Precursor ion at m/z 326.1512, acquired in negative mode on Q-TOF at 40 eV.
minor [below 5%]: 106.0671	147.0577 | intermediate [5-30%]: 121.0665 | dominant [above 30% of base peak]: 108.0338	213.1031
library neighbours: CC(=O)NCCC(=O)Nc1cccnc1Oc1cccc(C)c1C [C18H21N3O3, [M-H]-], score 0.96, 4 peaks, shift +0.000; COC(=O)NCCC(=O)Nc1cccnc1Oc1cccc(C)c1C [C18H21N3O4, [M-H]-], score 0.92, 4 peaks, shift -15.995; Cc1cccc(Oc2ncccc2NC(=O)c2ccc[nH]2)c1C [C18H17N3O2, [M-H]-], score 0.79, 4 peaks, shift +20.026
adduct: [M-H]-
candidate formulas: C18H21N3O3 (+0.6 ppm), C16H18FN7 (-7.0 ppm), C12H26ClN3O5 (+7.3 ppm); 37 CHNOPSFCl formulas within 10 ppm
formula: C18H21N3O3
fragments: 213.1031 C13H13N2O-, 121.0665 C8H9O-, 108.0338 C5H4N2O-
smiles: c1(Oc2ncccc2NC(=O)CN(C)C(C)=O)cccc(C)c1C
